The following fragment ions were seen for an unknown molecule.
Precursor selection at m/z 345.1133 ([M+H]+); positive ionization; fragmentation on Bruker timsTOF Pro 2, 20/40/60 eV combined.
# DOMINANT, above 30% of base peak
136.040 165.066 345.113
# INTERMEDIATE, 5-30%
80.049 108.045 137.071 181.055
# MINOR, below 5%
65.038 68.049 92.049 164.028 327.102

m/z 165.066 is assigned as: C8H9N2O2+
Which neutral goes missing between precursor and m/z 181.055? C8H8N2O2
Which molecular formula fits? C15H16N6O2S
Unsaturation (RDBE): 11
Give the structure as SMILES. Cc1nn(C)c(=O)c(C(=O)Nc2nc(-c3cnn(C)c3)cs2)c1C
